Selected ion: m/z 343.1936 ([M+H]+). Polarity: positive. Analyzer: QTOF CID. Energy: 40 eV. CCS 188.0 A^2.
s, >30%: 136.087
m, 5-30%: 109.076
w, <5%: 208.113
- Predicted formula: C19H23FN4O
- Formula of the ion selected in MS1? C19H24FN4O+
- Assign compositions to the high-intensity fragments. 136.087 C7H10N3+; 109.076 C6H9N2+
- SMILES: Cn1ncc2c1CCNC2C(=O)N1CCC(c2ccccc2F)CC1
- What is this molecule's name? 4-(2-fluorophenyl)-1-{1-methyl-1H,4H,5H,6H,7H-pyrazolo[4,3-c]pyridine-4-carbonyl}piperidine
